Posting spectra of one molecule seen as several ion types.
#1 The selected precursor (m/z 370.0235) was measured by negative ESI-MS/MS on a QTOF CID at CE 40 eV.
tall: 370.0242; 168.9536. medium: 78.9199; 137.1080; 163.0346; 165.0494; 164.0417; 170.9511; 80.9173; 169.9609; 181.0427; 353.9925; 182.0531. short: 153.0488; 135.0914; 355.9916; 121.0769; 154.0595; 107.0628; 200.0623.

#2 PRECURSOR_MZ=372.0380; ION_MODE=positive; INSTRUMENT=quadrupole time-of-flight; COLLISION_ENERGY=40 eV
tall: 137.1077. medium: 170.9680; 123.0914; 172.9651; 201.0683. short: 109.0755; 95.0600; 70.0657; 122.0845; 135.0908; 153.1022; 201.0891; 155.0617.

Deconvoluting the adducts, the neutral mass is 371.0308 from 370.0235 as [M-H]-; 371.0307 from 372.0380 as [M+H]+.
1. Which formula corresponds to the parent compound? C14H18BrN3O2S
2. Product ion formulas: from the [M+H]+ precursor, 201.0683 C8H13N2O2S+, 170.9680 C6H6BrN+, 137.1077 C8H13N2+, 123.0914 C7H11N2+, 109.0755 C6H9N2+
3. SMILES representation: CCc1nn(C)c(CC)c1S(=O)(=O)Nc1ccc(Br)cc1
